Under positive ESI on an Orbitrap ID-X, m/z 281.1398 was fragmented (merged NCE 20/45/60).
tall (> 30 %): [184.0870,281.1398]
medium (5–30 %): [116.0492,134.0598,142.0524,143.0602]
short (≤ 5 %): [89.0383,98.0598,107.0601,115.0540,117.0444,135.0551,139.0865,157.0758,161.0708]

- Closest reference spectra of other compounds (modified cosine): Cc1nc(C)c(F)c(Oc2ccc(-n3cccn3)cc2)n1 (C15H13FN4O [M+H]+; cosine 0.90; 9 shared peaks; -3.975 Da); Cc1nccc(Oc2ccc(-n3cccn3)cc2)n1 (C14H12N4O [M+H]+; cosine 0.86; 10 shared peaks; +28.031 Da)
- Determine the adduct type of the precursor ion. [M+H]+
- Which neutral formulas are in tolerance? C16H16N4O (+0.4 ppm), C8H17F5N4O (+1.0 ppm), C16H24S2 (+2.1 ppm), C13H17FN4O2 (-3.7 ppm); 8 CHNOPSFCl formulas within 5 ppm
- Which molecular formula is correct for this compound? C16H16N4O
- Elemental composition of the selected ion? C16H17N4O+
- Which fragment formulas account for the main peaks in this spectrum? 143.0602 C9H7N2+, 142.0524 C9H6N2+, 135.0551 C7H7N2O+
- Degree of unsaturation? 11
- SMILES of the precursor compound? c1cc(Oc2cc(CC)nc(C)n2)ccc1-n1cccn1
